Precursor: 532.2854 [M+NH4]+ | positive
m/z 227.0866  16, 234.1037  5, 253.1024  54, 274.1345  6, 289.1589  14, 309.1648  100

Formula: C33H35FO4
Smiles: c1cc(OCc2ccc(-c3cc(OC)ccc3F)c(C3=CCCC3(C)C)c2)cc(C(CC(=O)O)C2CC2)c1
Instrument: Orbitrap ID-X
Collision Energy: stepped or merged NCE 15/20/60
